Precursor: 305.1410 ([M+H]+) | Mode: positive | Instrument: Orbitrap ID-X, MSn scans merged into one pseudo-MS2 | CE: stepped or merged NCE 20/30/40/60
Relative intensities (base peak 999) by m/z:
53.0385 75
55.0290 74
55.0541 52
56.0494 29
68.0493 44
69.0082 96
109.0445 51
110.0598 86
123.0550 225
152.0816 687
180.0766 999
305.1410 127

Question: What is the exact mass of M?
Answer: 304.1336
Question: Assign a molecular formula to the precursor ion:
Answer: C15H18FN4O2+
Question: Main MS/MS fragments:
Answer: 180.0766 C8H10N3O2+, 152.0816 C7H10N3O+, 123.0550 C6H7N2O+, 109.0445 C7H6F+
Question: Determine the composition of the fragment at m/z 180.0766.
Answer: C8H10N3O2+
Question: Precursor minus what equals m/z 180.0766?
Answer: C7H8FN
Question: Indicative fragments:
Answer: 109.0445 = fluorobenzyl
Question: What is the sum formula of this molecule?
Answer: C15H17FN4O2
Question: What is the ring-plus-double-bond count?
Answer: 9
Question: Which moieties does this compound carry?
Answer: amide; benzene ring; pyrimidine; aryl fluoride
Question: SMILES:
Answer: Cc1nc(N)n(CC(=O)NCc2ccc(F)cc2)c(=O)c1C
